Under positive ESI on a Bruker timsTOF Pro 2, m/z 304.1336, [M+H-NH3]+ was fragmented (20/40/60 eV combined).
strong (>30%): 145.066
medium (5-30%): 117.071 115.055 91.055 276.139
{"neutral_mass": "320.1525", "precursor_ion": "C20H18NO2+", "fragments": "276.139 C19H18NO+, 145.066 C10H9O+, 117.071 C9H9+, 115.055 C9H7+, 91.055 C7H7+", "neutral_losses": "CO (carbon monoxide) to 276.139", "diagnostic_ions": "91.055 = benzyl/tropylium", "formula": "C20H20N2O2", "rdbe": "12", "groups": "amide, benzene ring", "smiles": "NC(=O)C1Cc2ccccc2CN1C(=O)c1ccc2c(c1)CCC2", "name": "(3S)-2-(2,3-dihydro-1H-indene-5-carbonyl)-1,2,3,4-tetrahydroisoquinoline-3-carboxamide"}
